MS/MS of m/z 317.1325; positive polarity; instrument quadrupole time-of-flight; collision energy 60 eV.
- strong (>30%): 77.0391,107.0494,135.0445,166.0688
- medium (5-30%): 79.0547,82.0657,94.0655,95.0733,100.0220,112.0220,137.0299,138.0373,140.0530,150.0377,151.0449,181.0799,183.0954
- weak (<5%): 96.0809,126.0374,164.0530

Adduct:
[M+H]+
Neutral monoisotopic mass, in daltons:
316.1245
Formula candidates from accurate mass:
C17H20N2O2S (+2.1 ppm), C12H20F4N2OS (+6.3 ppm), C17H17FN2O3 (+9.2 ppm); 52 CHNOPSFCl formulas within 10 ppm
Which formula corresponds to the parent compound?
C17H20N2O2S
Diagnostic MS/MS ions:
77.0391 = phenyl
Enter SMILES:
Cc1ccc(C(=O)N2CCC(c3ncc(C)s3)CC2)c(O)c1
Compound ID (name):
5-methyl-2-[4-(5-methyl-1,3-thiazol-2-yl)piperidine-1-carbonyl]phenol
